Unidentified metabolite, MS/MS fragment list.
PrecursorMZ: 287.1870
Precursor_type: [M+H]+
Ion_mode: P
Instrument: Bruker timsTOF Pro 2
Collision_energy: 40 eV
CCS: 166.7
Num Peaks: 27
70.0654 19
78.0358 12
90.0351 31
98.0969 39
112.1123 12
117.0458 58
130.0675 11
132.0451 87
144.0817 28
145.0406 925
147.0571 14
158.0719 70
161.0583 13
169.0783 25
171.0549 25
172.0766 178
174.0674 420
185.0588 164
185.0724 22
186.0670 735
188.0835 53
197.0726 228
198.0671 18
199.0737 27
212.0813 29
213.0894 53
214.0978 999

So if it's [M+H]+, the molecule itself is 287.1870 - 1.0073 = 286.1797 Da.
Tolerance 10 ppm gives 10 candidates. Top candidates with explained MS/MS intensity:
C16H22N4O +1.3 ppm, 93%
C11H22F4N4 +5.8 ppm, 83%
C9H19FN10 +6.7 ppm, 85%
m/z 147.0571 fits C16H22N4O (as C8H7N2O+) and rules out C9H19FN10.
Fragment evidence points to C16H22N4O; deviation +1.3 ppm, 8 rings plus double bonds.
Product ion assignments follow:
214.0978 C12H12N3O+, loss of diethylamine (C4H11N)
197.0726 C12H9N2O+, loss of C4H14N2
186.0670 C10H8N3O+, loss of C6H15N
174.0674 C9H8N3O+, loss of C7H15N
145.0406 C8H5N2O+, loss of C8H18N2
The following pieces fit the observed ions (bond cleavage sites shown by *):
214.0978 *C1CCN(c2nc3ccccc3c(=O)[nH]2)C1
145.0406 *c1nc2ccccc2c(=O)[nH]1
The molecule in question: 2-[3-(diethylamino)pyrrolidin-1-yl]-3,4-dihydroquinazolin-4-one (C16H22N4O), SMILES CCN(CC)C1CCN(c2nc3ccccc3c(=O)[nH]2)C1.
